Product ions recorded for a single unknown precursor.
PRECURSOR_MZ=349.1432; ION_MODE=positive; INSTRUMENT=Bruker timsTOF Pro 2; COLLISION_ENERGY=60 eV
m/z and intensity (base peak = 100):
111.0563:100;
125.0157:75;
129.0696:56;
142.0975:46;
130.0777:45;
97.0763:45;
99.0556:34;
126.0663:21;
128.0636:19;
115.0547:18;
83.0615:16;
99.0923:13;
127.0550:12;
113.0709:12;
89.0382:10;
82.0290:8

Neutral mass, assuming [M+H]+: 349.1432 - 1.0073 = 348.1359 Da.
Taking C17H21ClN4O2 from the 83 candidates at 10 ppm (+1.8 ppm error, RDBE 9).
My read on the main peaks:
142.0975 C6H12N3O+, loss of C11H10ClNO
130.0777 C10H10+, loss of C7H12ClN4O2
129.0696 C10H9+, loss of C7H13ClN4O2
126.0663 C5H8N3O+, loss of C12H14ClNO
125.0157 C7H6Cl+, loss of C10H16N4O2; chlorobenzyl
115.0547 C9H7+, loss of C8H15ClN4O2
111.0563 C5H7N2O+, loss of C12H15ClN2O
99.0556 C4H7N2O+, loss of C13H15ClN2O
97.0763 C5H9N2+, loss of C12H13ClN2O2
Assigned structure O=C(NC1CC(c2ccc(Cl)cc2)C1)N1CCN2C(=O)NCC2C1; molecular formula C17H21ClN4O2.
